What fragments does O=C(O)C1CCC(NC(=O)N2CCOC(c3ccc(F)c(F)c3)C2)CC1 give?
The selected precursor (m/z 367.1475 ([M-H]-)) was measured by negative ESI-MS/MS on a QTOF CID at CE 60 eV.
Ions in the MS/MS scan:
strong (>30%): 113.021 [C6H3F2-] 168.064 [C9H8F2N-]
medium (5-30%): 93.015 [C6H2F-] 96.045 [C5H6NO-] 124.077 [C7H10NO-] 125.061 [C7H9O2-] 127.036 [C7H5F2-] 139.036 [C8H5F2-] 141.015 [C7H3F2O-] 142.087 [C7H12NO2-] 148.057 [C9H7FN-] 152.031 [C8H4F2N-] 155.031 [C8H5F2O-] 158.060 [C10H8NO-] 166.046 [C9H6F2N-]
weak (<5%): 73.009 103.019 [C7H3O-] 105.034 [C7H5O-] 128.050 164.031 [C9H4F2N-]
